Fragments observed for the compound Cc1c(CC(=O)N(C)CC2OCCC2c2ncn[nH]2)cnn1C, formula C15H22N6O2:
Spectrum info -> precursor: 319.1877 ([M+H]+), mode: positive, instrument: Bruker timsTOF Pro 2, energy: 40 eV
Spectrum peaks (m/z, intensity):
152.083: 100.0 C7H10N3O+
109.077: 66.5 C6H9N2+
110.074: 23.2
122.072: 13.7 C6H8N3+
124.088: 6.9 C6H10N3+
183.126: 5.8 C8H15N4O+
137.072: 5.5 C7H9N2O+
